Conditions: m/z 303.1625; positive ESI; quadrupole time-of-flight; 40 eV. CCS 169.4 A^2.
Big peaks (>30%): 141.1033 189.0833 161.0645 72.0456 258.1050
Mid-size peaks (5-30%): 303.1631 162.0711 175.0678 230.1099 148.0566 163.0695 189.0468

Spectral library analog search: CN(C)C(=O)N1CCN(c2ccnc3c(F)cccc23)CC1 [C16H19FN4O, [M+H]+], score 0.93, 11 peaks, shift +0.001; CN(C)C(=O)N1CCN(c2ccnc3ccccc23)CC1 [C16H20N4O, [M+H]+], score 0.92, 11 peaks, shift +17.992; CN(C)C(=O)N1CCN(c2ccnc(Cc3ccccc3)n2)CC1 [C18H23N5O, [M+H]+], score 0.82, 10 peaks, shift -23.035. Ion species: [M+H]+. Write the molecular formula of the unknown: C16H19FN4O. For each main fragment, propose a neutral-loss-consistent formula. 189.0833 C11H10FN2+; 141.1033 C7H13N2O+; 72.0456 C3H6NO+. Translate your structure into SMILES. CN(C)C(=O)N1CCN(c2ccnc3cc(F)ccc23)CC1.
